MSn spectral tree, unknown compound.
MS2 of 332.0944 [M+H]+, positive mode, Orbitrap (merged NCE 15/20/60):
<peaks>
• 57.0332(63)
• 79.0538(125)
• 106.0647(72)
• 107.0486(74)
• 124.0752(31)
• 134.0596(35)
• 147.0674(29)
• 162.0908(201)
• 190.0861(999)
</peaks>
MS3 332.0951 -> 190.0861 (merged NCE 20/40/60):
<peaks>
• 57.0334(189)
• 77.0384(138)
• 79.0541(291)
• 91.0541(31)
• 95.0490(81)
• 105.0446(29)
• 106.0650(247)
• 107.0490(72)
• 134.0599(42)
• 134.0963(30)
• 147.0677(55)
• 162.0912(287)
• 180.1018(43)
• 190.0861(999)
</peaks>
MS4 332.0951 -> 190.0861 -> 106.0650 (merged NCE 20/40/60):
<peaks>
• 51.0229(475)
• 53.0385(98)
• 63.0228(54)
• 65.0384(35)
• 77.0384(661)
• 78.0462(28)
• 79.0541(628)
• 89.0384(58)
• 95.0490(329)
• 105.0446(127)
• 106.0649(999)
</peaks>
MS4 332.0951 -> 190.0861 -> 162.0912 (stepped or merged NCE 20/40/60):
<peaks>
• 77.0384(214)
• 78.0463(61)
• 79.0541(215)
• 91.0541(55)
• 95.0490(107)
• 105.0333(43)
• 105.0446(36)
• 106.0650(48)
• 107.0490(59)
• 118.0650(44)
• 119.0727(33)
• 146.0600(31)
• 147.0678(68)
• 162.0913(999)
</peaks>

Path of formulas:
C17H18NO4S+ -(C6H6O2S)-> C11H12NO2+ -(C4H4O2)-> C7H8N+
C17H18NO4S+ -(C6H6O2S)-> C11H12NO2+ -(CO)-> C10H12NO+
- Elemental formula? C17H17NO4S
- Structure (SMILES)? C(=O)(CC)Nc1cc(C(=O)OCC(=O)c2cccs2)ccc1C
- Chemical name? 2-oxo-2-(2-thienyl)ethyl 4-methyl-3-(propionylamino)benzoate
